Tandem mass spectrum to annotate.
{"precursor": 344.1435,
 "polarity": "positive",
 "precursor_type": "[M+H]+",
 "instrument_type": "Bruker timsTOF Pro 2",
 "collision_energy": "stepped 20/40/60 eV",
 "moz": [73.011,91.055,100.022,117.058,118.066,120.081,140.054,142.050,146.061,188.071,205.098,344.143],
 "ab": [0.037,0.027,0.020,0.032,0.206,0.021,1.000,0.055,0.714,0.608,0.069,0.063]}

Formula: C18H21N3O2S
Smiles: CC(=O)N1CCc2cc(C(=O)NC(C)(C)c3nc(C)cs3)ccc21
